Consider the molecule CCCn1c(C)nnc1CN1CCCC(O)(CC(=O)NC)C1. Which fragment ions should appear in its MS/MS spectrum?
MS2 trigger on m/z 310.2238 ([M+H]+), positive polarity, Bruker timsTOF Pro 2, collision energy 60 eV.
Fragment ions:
[112.077] 100; [96.082] 84; [136.077] 42; [108.082] 31; [124.076] 22; [81.070] 21; [138.092] 20; [91.055] 17
CCS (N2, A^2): 174.2
